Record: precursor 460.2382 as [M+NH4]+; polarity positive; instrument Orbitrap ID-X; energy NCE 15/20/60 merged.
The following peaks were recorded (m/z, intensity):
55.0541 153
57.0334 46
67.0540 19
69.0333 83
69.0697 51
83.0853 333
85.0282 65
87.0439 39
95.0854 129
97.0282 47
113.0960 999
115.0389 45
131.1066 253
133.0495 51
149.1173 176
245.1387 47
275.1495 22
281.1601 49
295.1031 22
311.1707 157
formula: C18H34O12
smiles: CC(C)C(O)(CO)CCOC1OC(COC2OCC(O)(CO)C2O)C(O)C(O)C1O
